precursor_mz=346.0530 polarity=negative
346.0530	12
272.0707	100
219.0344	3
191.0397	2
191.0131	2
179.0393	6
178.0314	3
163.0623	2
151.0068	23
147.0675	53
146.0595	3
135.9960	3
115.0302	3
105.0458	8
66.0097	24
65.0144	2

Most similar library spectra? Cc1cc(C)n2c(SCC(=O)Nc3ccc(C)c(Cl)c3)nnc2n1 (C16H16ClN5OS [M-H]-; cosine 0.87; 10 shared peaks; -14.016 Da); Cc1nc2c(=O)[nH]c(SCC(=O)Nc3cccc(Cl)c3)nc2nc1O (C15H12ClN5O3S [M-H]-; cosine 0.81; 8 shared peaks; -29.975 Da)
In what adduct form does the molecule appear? [M-H]-
Molecule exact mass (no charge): 347.0608
Formula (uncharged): C15H14ClN5OS
Can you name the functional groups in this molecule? amide, thioether, benzene ring, pyrimidine, aryl chloride
Enter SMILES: Clc1ccc(NC(=O)CSc2nc3nc(C)cc(C)n3n2)cc1
Which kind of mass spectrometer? Orbitrap ID-X, MSn scans merged into one pseudo-MS2
CE: stepped or merged NCE 20/30/40/60
